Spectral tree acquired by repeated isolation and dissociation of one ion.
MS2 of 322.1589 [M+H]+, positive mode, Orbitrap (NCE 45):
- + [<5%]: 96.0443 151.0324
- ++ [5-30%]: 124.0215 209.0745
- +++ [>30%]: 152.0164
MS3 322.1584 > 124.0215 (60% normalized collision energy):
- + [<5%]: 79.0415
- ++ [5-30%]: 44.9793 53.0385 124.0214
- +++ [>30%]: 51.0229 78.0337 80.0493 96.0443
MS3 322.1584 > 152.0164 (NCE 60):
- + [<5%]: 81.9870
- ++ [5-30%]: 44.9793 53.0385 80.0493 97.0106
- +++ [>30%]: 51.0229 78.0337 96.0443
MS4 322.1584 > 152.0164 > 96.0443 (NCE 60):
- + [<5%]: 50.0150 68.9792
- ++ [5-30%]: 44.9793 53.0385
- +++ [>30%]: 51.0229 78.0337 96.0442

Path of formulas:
C16H24N3O2S+ -(C10H18N2O2)-> C6H6NS+
C16H24N3O2S+ -(C9H18N2O)-> C7H6NOS+ -(C2S)-> C5H6NO+
Which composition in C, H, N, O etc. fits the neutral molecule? C16H23N3O2S
What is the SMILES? CSc1ncccc1C(=O)N1CCCN(C2CCOC2)CC1
